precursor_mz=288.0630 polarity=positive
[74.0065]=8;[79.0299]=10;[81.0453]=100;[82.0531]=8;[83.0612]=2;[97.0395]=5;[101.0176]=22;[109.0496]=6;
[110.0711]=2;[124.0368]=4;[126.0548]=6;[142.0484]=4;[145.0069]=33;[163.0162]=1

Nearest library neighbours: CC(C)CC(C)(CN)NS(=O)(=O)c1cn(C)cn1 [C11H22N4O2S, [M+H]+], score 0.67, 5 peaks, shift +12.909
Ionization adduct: [M+H]+
What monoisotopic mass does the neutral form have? 287.0551
Formula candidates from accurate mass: C14H5N7O (+0.6 ppm), C8H12F3N3O3S (+2.0 ppm), C8H15F2N3O2S2 (-5.8 ppm), C10H19ClFNOS2 (-8.1 ppm); 45 CHNOPSFCl formulas within 10 ppm
Composition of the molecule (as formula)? C8H12F3N3O3S
MS2 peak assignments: 145.0069 C4H5N2O2S+, 142.0484 C4H7F3NO+, 82.0531 C4H6N2+
What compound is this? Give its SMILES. FC(F)(F)C(O)CN(C)S(=O)(=O)c1cn(C)cn1
Instrument: Bruker timsTOF Pro 2
CE: 60 eV
CCS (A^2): 152.0
